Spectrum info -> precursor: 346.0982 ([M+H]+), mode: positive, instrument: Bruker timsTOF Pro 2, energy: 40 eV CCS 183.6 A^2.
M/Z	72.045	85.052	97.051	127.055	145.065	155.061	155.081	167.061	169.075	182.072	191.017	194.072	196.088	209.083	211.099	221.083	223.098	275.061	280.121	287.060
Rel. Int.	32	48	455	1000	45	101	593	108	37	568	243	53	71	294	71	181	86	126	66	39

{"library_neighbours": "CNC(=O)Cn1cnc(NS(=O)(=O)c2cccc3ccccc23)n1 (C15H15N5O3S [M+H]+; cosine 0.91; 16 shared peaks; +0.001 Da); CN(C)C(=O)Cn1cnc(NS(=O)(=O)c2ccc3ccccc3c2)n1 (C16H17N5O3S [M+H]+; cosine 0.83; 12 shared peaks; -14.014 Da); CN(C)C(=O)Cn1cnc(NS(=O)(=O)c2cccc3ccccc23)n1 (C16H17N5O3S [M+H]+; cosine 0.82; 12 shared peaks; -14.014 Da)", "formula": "C15H15N5O3S", "name": "N-methyl-2-[3-(naphthalene-2-sulfonamido)-1H-1,2,4-triazol-1-yl]acetamide", "smiles": "CNC(=O)Cn1cnc(NS(=O)(=O)c2ccc3ccccc3c2)n1"}
